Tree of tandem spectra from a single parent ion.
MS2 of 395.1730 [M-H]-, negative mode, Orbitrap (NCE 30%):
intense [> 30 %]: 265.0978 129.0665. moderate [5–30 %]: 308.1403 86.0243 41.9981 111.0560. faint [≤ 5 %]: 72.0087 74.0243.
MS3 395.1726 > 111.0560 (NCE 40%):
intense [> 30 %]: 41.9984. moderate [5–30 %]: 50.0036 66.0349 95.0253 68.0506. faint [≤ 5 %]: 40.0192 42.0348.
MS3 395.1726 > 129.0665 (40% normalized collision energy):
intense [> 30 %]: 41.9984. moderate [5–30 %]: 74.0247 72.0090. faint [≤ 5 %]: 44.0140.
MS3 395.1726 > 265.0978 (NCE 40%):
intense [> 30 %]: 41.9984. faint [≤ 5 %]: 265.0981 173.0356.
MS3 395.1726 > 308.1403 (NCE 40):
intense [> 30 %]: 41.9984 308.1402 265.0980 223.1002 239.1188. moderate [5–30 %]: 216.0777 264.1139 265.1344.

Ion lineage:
C21H23N4O4- -(C16H16N2O3)-> C5H7N2O-
C21H23N4O4- -(C16H14N2O2)-> C5H9N2O2-
C21H23N4O4- -(C5H10N2O2)-> C16H13N2O2-
C21H23N4O4- -(C3H5NO2)-> C18H18N3O2-
What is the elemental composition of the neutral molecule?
C21H24N4O4
In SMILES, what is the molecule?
Cc1ccc(C(=O)Nc2cccc(CNC(=O)N3CCOC(C(N)=O)C3)c2)cc1
